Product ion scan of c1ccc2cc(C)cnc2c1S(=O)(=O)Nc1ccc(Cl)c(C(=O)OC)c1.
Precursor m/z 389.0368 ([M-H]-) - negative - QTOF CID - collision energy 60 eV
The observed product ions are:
184.0170 100 C8H7ClNO2-
158.0616 88
125.0034 37
182.0001 17 C8H5ClNO2-
183.0102 7
168.9909 5
266.0617 5
88.0188 3 C6H2N-
CCS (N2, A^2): 188.1
